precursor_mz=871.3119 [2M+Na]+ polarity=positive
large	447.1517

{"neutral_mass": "424.1610", "formula": "C21H23F3N2O4", "instrument": "Bruker timsTOF Pro 2", "collision_energy": "60 eV", "ccs": "285.4"}
